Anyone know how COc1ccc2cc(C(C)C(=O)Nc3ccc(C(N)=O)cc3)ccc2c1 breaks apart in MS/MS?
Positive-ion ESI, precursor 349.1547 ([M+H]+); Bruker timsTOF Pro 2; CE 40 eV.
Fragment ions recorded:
over 30%	185.097
5 to 30%	94.066 120.045 153.070 154.078 155.086 170.073
up to 5%	92.050 137.071 158.073
Ion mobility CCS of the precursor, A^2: 198.9
